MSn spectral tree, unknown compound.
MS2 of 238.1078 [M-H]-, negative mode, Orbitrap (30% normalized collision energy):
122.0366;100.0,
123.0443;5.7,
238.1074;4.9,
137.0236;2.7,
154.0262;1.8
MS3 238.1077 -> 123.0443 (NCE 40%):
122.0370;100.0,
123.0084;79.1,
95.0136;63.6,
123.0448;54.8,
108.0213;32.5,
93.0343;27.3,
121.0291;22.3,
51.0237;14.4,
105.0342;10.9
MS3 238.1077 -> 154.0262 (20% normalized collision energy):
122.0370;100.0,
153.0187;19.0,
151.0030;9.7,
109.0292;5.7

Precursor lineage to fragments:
C12H16NO4- -(C5H9NO2)-> C7H7O2-
Based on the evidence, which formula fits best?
C12H17NO4
Give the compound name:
Methyldopate
Structure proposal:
C(=O)(OCC)C(C)(N)Cc1ccc(O)c(O)c1
